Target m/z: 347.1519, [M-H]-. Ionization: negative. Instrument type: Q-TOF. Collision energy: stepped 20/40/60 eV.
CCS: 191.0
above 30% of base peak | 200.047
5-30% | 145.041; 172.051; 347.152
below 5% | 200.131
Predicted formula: C20H20N4O2. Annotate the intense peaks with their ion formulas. 200.047 C10H6N3O2-, 172.051 C9H6N3O-, 145.041 C8H5N2O-. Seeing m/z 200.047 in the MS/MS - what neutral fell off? C10H13N. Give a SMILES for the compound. O=C(NCc1nc2ccccc2c(=O)[nH]1)N1CCC(c2ccccc2)C1.
